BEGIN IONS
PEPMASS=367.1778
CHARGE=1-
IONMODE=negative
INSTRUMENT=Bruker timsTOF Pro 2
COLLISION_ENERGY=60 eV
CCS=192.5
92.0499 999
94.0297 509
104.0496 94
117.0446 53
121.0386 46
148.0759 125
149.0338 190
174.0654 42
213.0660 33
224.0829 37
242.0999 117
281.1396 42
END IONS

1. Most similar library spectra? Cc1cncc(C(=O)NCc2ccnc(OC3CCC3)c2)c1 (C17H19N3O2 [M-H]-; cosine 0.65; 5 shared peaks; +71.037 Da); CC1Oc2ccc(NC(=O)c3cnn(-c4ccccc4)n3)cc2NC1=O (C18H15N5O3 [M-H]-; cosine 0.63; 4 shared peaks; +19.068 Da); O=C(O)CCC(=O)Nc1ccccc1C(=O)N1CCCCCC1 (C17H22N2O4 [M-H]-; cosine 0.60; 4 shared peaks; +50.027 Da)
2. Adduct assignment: [M-H]-
3. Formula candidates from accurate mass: C20H24N4O3 (+0.6 ppm), C10H22F2N10O3 (+1.7 ppm), C17H34ClO4P (-8.8 ppm); 58 CHNOPSFCl formulas within 10 ppm
4. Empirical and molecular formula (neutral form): C20H24N4O3
5. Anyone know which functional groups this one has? amide, benzene ring, pyridine, morpholine
6. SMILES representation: c1ccc(NC(=O)CC)cc1C(=O)NCc1cccc(N2CCOCC2)n1
